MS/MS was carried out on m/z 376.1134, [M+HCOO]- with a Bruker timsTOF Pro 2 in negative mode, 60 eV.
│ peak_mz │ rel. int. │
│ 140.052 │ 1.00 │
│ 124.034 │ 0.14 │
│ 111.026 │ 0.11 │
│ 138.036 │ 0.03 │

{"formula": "C14H16F3N3O3", "rdbe": "7", "smiles": "CN1CC(NC(=O)NCc2cc(F)ccc2OC(F)F)CC1=O"}
